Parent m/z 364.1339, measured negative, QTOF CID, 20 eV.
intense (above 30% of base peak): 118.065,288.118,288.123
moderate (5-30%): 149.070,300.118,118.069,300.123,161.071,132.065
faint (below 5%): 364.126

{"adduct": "[M+HCOO]-", "candidate_formulas": "C16H21N3O2S (+0.8 ppm), C15H23ClFNO3 (+2.0 ppm), C11H24F3N3S2 (-2.1 ppm), C14H23FNO4P (+2.6 ppm); 42 CHNOPSFCl formulas within 10 ppm", "formula": "C16H21N3O2S", "fragments": "161.071 C9H9N2O-, 149.070 C8H9N2O-, 118.065 C8H8N-", "smiles": "Cc1nc(C)c(CCNC(=O)NC(CO)c2ccccc2)s1"}
